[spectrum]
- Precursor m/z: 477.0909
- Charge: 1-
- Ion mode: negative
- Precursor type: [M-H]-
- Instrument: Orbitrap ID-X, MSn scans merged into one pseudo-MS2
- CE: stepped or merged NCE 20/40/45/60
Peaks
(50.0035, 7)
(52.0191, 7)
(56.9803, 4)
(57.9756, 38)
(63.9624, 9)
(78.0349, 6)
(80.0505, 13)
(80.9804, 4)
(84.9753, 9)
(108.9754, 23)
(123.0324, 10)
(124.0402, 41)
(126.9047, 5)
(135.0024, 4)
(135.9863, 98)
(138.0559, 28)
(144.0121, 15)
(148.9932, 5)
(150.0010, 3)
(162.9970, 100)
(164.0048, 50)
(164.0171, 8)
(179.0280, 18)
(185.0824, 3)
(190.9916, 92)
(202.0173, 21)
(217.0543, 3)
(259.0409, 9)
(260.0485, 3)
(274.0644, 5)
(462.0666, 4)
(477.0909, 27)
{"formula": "C20H22N4O6S2", "precursor_ion": "C20H21N4O6S2-", "fragments": "164.0048 C7H4N2OS-, 162.9970 C7H3N2OS-, 124.0402 C6H6NO2-", "smiles": "COC(=O)c1cc(S(=O)(=O)N2CCCC2C(=O)Nc2nc3ccc(OC)cc3s2)cn1C"}
